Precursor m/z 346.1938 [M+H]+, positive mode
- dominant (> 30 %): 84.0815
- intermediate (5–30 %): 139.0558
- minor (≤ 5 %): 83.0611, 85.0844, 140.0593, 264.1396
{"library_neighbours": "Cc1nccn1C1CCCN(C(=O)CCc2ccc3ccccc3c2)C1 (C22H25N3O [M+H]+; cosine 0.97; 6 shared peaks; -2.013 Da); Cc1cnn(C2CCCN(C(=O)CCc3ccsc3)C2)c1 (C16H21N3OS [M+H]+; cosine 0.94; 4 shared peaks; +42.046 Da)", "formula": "C19H24FN3O2", "fragments": "264.1396 C15H19FNO2+, 139.0558 C8H8FO+, 84.0815 C5H10N+", "diagnostic_ions": "84.0815 = tetrahydropyridinium (piperidine type)", "rdbe": "9", "groups": "amide; methoxy; benzene ring; piperidine; imidazole; aryl fluoride", "smiles": "COc1ccc(CCC(=O)N2CCCC(n3ccnc3C)C2)cc1F", "instrument": "Bruker timsTOF Pro 2", "collision_energy": "40 eV", "ccs": "173.7"}
